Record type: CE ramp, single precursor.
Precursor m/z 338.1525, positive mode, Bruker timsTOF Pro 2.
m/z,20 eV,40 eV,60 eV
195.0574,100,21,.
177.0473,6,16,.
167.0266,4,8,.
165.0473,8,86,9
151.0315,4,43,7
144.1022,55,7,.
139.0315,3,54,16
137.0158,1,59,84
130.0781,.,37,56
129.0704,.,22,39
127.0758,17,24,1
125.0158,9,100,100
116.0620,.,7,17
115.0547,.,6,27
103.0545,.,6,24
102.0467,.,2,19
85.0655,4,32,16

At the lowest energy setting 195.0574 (C11H12ClO+) is the base peak; at the highest, 125.0158 (C7H6Cl+) is.
{"adduct": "[M+H]+", "fragments": "195.0574 C11H12ClO+; 177.0473 C11H10Cl+; 165.0473 C10H10Cl+; 151.0315 C9H8Cl+; 144.1022 C7H14NO2+; 139.0315 C8H8Cl+; 137.0158 C8H6Cl+; 130.0781 C10H10+", "formula": "C18H24ClNO3", "smiles": "C1(CNC2(c3ccc(Cl)cc3)CCOCC2)(CC(=O)OC)CC1", "name": "methyl 2-[1-({[4-(4-chlorophenyl)oxan-4-yl]amino}methyl)cyclopropyl]acetate"}
